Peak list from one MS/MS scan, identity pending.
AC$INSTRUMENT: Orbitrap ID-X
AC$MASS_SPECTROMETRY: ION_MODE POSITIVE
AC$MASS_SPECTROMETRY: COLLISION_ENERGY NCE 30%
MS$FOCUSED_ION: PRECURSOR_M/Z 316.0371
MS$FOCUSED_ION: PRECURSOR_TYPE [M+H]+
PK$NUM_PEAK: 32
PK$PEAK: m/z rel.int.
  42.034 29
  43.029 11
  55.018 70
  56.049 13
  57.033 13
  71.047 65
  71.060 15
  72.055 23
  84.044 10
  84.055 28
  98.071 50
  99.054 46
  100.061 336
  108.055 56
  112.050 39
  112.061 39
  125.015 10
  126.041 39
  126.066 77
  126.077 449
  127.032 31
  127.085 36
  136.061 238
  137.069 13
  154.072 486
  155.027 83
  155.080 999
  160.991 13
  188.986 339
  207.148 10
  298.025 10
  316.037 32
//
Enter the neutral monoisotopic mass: 315.0290. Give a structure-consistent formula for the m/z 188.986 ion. C8H7Cl2O+. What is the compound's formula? C11H11Cl2N5O2. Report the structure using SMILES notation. CC(Oc1ccc(Cl)cc1Cl)C(=O)Nc1nnn(C)n1.
